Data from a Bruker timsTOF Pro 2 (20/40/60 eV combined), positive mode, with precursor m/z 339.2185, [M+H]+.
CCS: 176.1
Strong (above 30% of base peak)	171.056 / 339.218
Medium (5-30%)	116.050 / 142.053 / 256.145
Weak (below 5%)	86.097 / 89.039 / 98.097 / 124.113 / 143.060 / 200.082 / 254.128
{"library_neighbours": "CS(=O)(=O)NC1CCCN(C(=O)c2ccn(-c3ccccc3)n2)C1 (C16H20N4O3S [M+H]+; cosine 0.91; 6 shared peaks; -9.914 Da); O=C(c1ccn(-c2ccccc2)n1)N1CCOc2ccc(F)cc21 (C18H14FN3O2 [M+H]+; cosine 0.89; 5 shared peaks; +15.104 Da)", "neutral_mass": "338.2107", "candidate_formulas": "C20H26N4O (+1.7 ppm), C13H23FN10 (+6.2 ppm), C16H32ClFN2O2 (-7.1 ppm); 25 CHNOPSFCl formulas within 10 ppm", "formula": "C20H26N4O", "precursor_ion": "C20H27N4O+", "fragments": "256.145 C15H18N3O+; 254.128 C15H16N3O+; 171.056 C10H7N2O+; 142.053 C9H6N2+", "groups": "amide; tertiary amine; benzene ring; piperidine; pyrazole", "smiles": "c1cccc(-n2ccc(C(=O)N3CCC(N4CCCCC4)CC3)n2)c1"}
